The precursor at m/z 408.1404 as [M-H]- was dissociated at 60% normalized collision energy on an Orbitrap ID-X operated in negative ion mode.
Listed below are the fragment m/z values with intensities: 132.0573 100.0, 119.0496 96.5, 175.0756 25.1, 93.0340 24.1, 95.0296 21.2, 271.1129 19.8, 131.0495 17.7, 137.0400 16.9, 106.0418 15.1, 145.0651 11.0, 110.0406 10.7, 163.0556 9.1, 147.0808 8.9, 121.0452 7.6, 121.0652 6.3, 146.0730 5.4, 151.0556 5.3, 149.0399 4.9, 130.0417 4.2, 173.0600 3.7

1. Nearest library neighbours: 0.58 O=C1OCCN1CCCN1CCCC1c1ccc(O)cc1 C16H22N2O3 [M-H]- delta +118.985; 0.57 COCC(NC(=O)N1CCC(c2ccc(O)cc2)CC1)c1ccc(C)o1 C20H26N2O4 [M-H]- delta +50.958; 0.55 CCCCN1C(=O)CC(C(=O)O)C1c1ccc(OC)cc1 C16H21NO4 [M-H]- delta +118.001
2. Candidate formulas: C13H24ClN7O6 (0.0 ppm), C24H21F2NO3 (-3.1 ppm), C15H28F4NO3PS (+3.2 ppm), C15H23F3N5O3P (-3.4 ppm); 73 CHNOPSFCl formulas within 5 ppm
3. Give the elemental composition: C24H21F2NO3
4. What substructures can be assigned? lactam, phenol, alcohol, benzene ring, aryl fluoride
5. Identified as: Ezetimibe
6. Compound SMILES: O=C1C(CCC(O)c2ccc(F)cc2)C(c2ccc(O)cc2)N1c1ccc(F)cc1
